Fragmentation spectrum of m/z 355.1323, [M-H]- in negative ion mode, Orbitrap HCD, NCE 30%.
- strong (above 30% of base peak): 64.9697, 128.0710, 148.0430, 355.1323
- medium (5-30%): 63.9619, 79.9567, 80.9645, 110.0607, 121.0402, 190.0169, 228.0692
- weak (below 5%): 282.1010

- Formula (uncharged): C16H24N2O5S
- Annotation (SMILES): COCCN(Cc1ccccc1)S(=O)(=O)N1CCC(C(=O)O)CC1
